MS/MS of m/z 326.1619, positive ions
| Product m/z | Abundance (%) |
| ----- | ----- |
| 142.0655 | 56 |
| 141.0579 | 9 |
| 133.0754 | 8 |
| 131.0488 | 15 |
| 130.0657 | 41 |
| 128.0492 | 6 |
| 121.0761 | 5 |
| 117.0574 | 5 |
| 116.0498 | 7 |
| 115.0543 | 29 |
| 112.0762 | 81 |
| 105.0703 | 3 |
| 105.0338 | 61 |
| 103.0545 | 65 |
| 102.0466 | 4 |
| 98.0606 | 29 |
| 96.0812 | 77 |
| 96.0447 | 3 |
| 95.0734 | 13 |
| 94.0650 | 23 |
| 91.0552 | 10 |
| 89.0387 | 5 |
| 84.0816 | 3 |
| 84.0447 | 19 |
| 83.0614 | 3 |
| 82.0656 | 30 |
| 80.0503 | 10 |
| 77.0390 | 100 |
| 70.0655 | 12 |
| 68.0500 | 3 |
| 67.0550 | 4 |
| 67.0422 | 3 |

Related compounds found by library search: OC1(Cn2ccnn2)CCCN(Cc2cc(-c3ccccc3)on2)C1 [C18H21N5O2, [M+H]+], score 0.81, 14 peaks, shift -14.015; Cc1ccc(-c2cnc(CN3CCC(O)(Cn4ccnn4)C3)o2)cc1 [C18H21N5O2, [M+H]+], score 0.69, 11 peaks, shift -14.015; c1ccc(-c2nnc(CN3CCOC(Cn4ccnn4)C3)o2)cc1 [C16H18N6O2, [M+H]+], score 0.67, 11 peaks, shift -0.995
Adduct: [M+H]+
Candidate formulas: C9H21ClFN9O (+1.4 ppm), C17H19N5O2 (+2.3 ppm), C12H19F4N5O (+6.3 ppm), C13H25ClFN3O3 (-6.8 ppm), C15H18F3N5 (+9.8 ppm); 31 CHNOPSFCl formulas within 10 ppm
Which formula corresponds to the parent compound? C17H19N5O2
Any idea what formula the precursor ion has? C17H20N5O2+
Assigned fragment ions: 112.0762 C6H10NO+, 96.0812 C6H10N+, 77.0390 C6H5+
Structure, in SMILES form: OC1(Cn2ccnn2)CCN(Cc2cc(-c3ccccc3)on2)C1
Which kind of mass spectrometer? Bruker timsTOF Pro 2
Collision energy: 60 eV
Collision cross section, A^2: 180.7
